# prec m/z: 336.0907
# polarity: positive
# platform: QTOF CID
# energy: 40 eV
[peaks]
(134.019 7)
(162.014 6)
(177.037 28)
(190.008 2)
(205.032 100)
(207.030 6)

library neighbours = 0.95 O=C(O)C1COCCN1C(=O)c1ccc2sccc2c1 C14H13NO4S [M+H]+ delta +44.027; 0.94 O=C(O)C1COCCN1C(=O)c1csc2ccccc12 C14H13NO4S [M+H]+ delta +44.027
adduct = [M+H]+
formula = C16H17NO5S
fragments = 205.032 C11H9O2S+; 177.037 C10H9OS+; 162.014 C9H6OS+; 134.019 C8H6S+
smiles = COc1ccc2sc(C(=O)N3CCOC(C(=O)O)C3)c(C)c2c1
